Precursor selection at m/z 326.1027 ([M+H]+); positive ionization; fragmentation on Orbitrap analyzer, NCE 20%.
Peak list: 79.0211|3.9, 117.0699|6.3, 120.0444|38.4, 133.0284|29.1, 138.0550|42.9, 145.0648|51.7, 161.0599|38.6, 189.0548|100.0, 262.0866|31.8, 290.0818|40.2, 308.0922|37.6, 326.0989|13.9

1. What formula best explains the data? C18H15NO5
2. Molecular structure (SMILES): C1c2ccccc2C(=O)OC1(C)C(=O)Nc1ccccc1C(=O)O
